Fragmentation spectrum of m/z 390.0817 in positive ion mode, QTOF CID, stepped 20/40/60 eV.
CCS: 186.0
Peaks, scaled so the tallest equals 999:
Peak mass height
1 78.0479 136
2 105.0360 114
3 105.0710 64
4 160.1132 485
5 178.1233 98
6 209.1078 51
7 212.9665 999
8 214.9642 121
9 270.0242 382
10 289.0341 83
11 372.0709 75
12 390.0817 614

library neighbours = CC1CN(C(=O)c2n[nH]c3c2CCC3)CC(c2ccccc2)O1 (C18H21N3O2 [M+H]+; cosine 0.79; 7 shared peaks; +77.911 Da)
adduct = [M+H]+
neutral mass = 389.0739
formula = C18H20BrN3O2
fragments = 270.0242 C10H13BrN3O+; 212.9665 C7H6BrN2O+; 160.1132 C11H14N+
groups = amide; benzene ring; morpholine; pyrazole; aryl bromide
smiles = CC1CN(C(=O)c2[nH]nc(C3CC3)c2Br)CC(c2ccccc2)O1
